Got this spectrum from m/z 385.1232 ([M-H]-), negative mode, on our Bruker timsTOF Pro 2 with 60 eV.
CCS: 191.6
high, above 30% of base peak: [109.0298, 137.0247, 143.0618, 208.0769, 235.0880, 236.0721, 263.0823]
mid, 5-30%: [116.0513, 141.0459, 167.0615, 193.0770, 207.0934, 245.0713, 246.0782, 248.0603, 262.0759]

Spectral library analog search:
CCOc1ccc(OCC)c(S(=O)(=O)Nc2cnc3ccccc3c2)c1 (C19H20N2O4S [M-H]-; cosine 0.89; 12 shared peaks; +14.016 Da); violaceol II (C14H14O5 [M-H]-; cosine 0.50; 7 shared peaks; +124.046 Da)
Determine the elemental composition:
C20H22N2O4S
Determine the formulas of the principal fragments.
143.0618 C9H7N2-; 141.0459 C9H5N2-
Functional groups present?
sulfonamide, benzene ring, pyridine
Top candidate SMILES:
CCOc1cc(S(=O)(=O)Nc2cnc3ccccc3c2)c(OCC)cc1C
